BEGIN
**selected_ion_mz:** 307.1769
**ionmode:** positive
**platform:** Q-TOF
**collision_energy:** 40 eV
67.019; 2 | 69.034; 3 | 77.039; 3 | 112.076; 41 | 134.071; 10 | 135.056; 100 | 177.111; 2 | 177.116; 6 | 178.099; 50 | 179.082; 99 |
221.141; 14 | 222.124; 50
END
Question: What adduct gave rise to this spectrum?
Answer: [M+H]+
Question: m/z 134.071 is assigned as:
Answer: C7H8N3+
Question: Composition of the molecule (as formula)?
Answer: C15H22N4O3
Question: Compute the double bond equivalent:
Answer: 7
Question: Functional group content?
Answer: amide, lactam, piperazine, pyrazole
Question: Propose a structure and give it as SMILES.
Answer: [nH]1nc(C(=O)N2CCNC(=O)C2(C)C)c2c1C(C)OC(C)C2
